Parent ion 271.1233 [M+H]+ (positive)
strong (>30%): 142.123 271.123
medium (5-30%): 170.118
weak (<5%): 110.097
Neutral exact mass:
270.1150
Formula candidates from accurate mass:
C9H23N2O3PS (-2.5 ppm), C9H12F2N8 (+2.7 ppm), C11H18N4O2S (+3.6 ppm); 25 CHNOPSFCl formulas within 10 ppm
Candidate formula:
C11H18N4O2S
The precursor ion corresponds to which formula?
C11H19N4O2S+
MS2 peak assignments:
170.118 C9H16NO2+, 142.123 C8H16NO+
Which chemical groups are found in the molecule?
amide; methoxy; tertiary amine; piperidine
Structure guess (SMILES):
COCC1CCCN(CC(=O)Nc2nncs2)C1
Instrument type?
Bruker timsTOF Pro 2
Collision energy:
20 eV
